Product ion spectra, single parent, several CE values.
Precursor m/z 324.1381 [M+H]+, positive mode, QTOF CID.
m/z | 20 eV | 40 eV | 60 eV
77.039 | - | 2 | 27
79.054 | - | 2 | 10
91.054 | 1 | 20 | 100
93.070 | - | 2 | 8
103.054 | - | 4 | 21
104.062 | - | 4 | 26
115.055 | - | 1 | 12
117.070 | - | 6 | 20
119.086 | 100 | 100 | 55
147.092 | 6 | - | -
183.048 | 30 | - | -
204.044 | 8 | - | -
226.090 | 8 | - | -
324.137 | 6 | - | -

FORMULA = C15H21N3O3S
SMILES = CCc1noc(CN(C)S(=O)(=O)c2c(C)cc(C)cc2C)n1
